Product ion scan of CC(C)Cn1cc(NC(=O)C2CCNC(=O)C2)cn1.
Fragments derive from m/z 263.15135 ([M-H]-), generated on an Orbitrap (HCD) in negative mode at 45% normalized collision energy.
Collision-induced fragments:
ProductMz | I | label
41.99806 | 100 | CNO-
96.04518 | 26 | C5H6NO-
108.01969 | 29 | C4H2N3O-
124.03990 | 84 | C6H6NO2-
126.03546 | 52 | 
219.10040 | 41 | C11H13N3O2-
263.15033 | 21 | C13H19N4O2-
